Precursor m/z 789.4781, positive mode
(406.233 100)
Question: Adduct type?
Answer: [2M+Na]+
Question: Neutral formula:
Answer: C20H29N7O
Question: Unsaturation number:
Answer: 10
Question: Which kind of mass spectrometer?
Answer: Bruker timsTOF Pro 2
Question: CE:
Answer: 40 eV
